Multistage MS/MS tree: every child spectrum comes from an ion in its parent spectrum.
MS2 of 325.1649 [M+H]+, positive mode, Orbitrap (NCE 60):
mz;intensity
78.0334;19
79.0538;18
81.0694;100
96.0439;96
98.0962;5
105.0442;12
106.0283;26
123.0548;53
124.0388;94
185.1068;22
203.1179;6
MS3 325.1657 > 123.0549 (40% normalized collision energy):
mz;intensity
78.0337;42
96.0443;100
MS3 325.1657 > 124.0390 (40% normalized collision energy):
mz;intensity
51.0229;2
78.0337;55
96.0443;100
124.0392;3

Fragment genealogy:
C18H21N4O2+ -(C12H14N2O)-> C6H7N2O+
{"formula": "C18H20N4O2", "smiles": "O=C(NC1CCCCC1NC(=O)c1ccccn1)c1ccccn1"}
